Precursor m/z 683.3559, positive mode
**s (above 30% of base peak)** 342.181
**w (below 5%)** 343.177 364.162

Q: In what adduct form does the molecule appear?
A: [2M+H]+
Q: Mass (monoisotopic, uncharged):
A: 341.1739
Q: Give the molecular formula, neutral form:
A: C19H23N3O3
Q: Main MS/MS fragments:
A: 342.181 C19H24N3O3+
Q: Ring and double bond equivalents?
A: 10
Q: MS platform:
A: Bruker timsTOF Pro 2
Q: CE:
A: 20 eV
Q: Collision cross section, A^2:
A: 254.8
